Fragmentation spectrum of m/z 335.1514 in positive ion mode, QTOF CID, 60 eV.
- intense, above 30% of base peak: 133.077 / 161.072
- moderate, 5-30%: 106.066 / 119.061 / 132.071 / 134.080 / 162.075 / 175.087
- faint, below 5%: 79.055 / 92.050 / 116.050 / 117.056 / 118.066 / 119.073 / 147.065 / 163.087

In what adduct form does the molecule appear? [M+H]+. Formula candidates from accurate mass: C19H18N4O2 (+3.4 ppm), C9H16F2N10O2 (+4.6 ppm), C16H24F2O3S (+8.1 ppm), C11H25F2N2O5P (-8.4 ppm); 55 CHNOPSFCl formulas within 10 ppm. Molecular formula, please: C19H18N4O2. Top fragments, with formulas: 161.072 C9H9N2O+, 133.077 C8H9N2+, 119.061 C7H7N2+. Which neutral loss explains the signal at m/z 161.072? C10H10N2O. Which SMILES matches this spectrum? O=C(CCn1cnc2ccccc21)Nc1ccc2c(c1)CCC(=O)N2. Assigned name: 3-(1H-1,3-benzodiazol-1-yl)-N-(2-oxo-1,2,3,4-tetrahydroquinolin-6-yl)propanamide.
